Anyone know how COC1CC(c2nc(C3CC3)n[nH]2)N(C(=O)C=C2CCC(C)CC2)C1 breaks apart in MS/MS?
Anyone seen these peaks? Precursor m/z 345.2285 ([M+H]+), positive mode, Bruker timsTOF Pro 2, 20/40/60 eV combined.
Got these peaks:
> 30 %: m/z 209.1407 / 345.2288
5–30 %: m/z 93.0703 / 109.1016 / 110.0717 / 136.0874 / 137.0967 / 160.0876 / 177.1141
≤ 5 %: m/z 81.0699 / 100.0760
CCS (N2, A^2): 190.3
